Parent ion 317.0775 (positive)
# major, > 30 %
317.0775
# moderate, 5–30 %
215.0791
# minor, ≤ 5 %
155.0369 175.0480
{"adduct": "[M+H]+", "candidate_formulas": "C13H12ClF3N4 (-0.1 ppm), C16H16N2OS2 (-0.6 ppm), C9H18Cl2N4O4 (-0.9 ppm), C10H13ClN6O4 (+4.9 ppm); 37 CHNOPSFCl formulas within 5 ppm", "formula": "C13H12ClF3N4", "fragments": "215.0791 C10H10F3N2+; 175.0480 C7H6F3N2+; 155.0369 C7H8ClN2+", "rdbe": "8", "groups": "pyridine, pyrazole, trifluoromethyl, aryl chloride", "smiles": "FC(F)(F)c1ccc(N2CC(Cn3cc(Cl)cn3)C2)nc1", "instrument": "Orbitrap ID-X", "collision_energy": "20% (normalized)"}
